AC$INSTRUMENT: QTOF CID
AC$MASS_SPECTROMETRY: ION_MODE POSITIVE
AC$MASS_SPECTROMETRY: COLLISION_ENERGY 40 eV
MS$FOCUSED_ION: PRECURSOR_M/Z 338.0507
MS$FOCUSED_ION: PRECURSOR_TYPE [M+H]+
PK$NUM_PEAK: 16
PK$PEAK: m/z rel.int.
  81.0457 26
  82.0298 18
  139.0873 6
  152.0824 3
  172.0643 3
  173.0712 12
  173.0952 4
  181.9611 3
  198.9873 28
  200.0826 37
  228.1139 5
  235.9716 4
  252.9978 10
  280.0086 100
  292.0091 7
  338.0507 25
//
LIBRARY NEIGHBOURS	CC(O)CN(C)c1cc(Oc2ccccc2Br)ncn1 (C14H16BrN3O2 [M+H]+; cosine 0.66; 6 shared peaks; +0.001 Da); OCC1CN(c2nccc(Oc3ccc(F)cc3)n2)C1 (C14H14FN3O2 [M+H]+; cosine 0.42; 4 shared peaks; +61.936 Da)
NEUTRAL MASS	337.0426
FORMULA	C14H16BrN3O2
FRAGMENTS	292.0091 C12H11BrN3O+; 280.0086 C11H11BrN3O+; 228.1139 C13H14N3O+; 200.0826 C11H10N3O+; 173.0712 C10H9N2O+; 81.0457 C4H5N2+
SMILES	CC(CO)N(C)c1cc(Oc2ccccc2Br)ncn1
